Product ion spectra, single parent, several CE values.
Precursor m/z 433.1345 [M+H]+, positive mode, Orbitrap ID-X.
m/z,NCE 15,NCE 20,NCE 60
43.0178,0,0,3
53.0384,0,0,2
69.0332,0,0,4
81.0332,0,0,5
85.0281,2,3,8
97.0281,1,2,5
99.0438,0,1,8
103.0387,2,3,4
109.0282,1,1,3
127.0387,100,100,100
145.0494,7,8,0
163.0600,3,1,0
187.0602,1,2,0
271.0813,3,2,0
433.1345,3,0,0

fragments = 127.0387 C6H7O3+
formula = C18H24O12
class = Lipids and lipid-like molecules > Saccharolipids
smiles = Cc1occc(=O)c1OC1OC(COC(=O)CC(C)(O)CC(=O)O)C(O)C(O)C1O
name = Licoagroside B
